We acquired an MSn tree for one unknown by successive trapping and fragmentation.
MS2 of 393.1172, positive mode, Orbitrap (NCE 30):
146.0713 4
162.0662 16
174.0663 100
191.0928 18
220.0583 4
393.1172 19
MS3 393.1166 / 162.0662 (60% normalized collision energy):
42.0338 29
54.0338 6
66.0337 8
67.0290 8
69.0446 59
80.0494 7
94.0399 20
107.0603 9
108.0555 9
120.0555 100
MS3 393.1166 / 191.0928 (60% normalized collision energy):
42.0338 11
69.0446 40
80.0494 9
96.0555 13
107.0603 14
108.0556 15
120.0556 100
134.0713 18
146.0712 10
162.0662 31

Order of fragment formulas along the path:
C18H16F3N4O3+, minus C10H8F3NO2 gives C8H8N3O+
C18H16F3N4O3+, minus C9H5F3O2 gives C9H11N4O+
{"adduct": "[M+H]+", "formula": "C18H15F3N4O3", "name": "7-{2-[4-(trifluoromethoxy)phenyl]acetyl}-5,6,7,8-tetrahydropyrazolo[1,5-a]pyrido[4,3-d]pyrimidin-9(1H)-one", "smiles": "c1cc(OC(F)(F)F)ccc1CC(=O)N1CCc2nc3cc[nH]n3c(=O)c2C1"}
